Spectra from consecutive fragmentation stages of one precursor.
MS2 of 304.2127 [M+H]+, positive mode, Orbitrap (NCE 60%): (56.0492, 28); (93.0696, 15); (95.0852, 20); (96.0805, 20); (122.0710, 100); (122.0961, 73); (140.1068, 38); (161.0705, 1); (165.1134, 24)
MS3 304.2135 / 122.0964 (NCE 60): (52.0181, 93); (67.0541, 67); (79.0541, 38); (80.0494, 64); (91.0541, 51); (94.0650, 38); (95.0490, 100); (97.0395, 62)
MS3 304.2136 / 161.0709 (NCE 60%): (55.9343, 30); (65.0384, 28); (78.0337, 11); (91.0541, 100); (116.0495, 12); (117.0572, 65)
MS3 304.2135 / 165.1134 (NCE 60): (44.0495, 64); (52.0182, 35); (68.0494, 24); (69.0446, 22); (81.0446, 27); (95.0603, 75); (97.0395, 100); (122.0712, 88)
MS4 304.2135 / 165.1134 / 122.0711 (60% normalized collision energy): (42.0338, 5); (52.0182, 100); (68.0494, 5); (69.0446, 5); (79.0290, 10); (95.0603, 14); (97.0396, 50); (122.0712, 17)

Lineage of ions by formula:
C16H26N5O+, minus C8H14N4O gives C8H12N+
C16H26N5O+, minus C8H13NO gives C8H13N4+, minus C2H5N gives C6H8N3+
Q: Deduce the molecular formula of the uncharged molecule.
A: C16H25N5O
Q: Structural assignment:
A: C1CN(c2cnccn2)CCN1C(=O)CCC1CCNCC1
